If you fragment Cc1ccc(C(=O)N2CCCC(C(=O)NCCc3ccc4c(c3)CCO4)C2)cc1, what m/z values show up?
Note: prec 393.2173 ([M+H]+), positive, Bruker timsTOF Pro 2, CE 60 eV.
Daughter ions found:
# +++ (above 30% of base peak)
91.0547; 119.0497
# ++ (5-30%)
147.0815
CCS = 194.2
